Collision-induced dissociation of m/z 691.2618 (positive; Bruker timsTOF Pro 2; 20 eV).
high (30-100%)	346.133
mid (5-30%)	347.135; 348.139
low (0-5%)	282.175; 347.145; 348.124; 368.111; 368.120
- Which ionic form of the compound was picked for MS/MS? [2M+H]+
- Formula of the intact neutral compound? C16H19N5O2S
- rdbe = 10
